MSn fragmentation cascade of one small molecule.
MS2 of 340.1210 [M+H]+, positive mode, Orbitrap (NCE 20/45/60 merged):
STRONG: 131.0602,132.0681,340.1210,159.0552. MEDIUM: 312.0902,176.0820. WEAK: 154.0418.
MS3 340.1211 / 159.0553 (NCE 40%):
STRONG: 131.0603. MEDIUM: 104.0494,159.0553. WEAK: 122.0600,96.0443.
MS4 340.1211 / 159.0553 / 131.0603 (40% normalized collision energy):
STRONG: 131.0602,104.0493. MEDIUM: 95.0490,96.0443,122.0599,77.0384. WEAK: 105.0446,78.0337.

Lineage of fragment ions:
C19H19ClN3O+, minus C10H12ClN gives C9H7N2O+, minus CO gives C8H7N2+
Deduce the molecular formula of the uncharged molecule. C19H18ClN3O
Connectivity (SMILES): O=C(Cc1c[nH]c2ncccc12)NC1(c2ccc(Cl)cc2)CCC1
